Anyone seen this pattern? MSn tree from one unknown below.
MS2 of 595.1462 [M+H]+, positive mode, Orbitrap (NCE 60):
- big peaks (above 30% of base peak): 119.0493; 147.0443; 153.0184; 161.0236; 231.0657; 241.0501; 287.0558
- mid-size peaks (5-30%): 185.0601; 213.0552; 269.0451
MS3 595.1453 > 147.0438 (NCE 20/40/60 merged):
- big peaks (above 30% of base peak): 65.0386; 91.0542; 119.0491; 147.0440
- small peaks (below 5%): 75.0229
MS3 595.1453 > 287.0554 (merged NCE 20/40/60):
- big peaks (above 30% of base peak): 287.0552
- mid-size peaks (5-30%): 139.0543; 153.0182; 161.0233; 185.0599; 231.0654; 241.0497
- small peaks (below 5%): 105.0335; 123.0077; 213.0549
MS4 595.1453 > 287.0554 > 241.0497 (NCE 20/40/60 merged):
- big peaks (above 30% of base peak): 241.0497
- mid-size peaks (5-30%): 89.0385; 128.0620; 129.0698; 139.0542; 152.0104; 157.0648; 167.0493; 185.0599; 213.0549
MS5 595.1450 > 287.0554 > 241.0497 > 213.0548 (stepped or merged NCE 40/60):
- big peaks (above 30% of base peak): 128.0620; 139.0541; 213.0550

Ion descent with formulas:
C30H27O13+ -(C21H20O11)-> C9H7O2+
C30H27O13+ -(C15H16O7)-> C15H11O6+ -(CH2O2)-> C14H9O4+ -(CO)-> C13H9O3+
1. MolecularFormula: C30H26O13
2. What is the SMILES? O=C(C=Cc1ccc(O)cc1)OCC1OC(Oc2ccc3c(=O)cc(-c4ccc(O)c(O)c4)oc3c2O)C(O)C(O)C1O
